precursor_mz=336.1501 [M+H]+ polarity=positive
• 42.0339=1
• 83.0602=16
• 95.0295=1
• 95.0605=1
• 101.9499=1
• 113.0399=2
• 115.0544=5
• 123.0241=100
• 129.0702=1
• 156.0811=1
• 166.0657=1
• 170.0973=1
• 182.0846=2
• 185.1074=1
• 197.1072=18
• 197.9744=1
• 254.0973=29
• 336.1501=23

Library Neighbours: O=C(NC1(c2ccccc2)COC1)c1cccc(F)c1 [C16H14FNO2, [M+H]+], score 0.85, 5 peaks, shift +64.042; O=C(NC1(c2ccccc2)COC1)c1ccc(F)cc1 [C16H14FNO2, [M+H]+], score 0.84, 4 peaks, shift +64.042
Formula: C20H18FN3O
Fragments: 254.0973 C16H13FNO+, 197.1072 C13H13N2+, 123.0241 C7H4FO+, 115.0544 C9H7+, 83.0602 C4H7N2+
Smiles: C1c2ccccc2C(c2cnn(C)c2)CN1C(=O)c1ccccc1F
Instrument: Orbitrap ID-X
Collision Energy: merged NCE 20/30/60
